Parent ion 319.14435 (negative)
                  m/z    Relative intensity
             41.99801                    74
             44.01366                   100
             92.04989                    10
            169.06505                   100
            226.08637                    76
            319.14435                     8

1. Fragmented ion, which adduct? [M-H]-
2. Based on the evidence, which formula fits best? C20H20N2O2
3. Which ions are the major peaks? 226.08637 C14H12NO2-; 169.06505 C12H9O-; 92.04989 C6H6N-; 44.01366 CH2NO-; 41.99801 CNO-
4. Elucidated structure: O=C(NCCC(O)c1cccc2ccccc12)Nc1ccccc1
5. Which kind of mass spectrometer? Orbitrap ID-X
6. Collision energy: NCE 15
